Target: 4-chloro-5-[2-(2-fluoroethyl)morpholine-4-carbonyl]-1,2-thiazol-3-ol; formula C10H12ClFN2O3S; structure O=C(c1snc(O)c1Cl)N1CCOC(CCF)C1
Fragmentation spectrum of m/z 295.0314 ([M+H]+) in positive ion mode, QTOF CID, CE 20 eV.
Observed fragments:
30-100%: 295.032 205.968 161.942 | 5-30%: 277.022 204.984 134.098 116.088 | 0-5%: 222.994
CCS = 159.0
